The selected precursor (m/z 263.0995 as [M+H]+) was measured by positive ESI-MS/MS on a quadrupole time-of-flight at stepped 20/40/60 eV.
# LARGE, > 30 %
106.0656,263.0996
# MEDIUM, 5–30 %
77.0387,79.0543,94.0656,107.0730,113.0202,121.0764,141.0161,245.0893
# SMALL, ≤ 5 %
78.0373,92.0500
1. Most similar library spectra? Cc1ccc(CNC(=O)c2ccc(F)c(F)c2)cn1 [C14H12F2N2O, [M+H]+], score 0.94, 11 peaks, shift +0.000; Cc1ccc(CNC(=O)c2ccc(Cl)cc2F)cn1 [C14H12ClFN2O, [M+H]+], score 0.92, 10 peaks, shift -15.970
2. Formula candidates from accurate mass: C16H16ClF (-0.9 ppm), C14H12F2N2O (+1.7 ppm), C9H12F6N2 (+6.7 ppm); 22 CHNOPSFCl formulas within 10 ppm
3. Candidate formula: C14H12F2N2O
4. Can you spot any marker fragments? 77.0387 = phenyl
5. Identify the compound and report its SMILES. Cc1ccc(CNC(=O)c2cc(F)cc(F)c2)cn1
